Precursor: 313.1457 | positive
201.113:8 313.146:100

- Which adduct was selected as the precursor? [M+H]+
- Candidate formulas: C13H22F2O6 (-0.1 ppm), C10H25N4O3PS (-0.2 ppm), C17H17FN4O (-0.7 ppm), C14H26F2OS2 (-2.9 ppm), C12H17F5N4 (+3.5 ppm); 19 CHNOPSFCl formulas within 5 ppm
- Which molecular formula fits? C17H17FN4O
- Major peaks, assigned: 201.113 C11H13N4+
- Proposed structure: c1cc(F)ccc1OCCNc1nccn2nc(C3CC3)cc12
- MS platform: Orbitrap ID-X
- Energy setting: NCE 20%
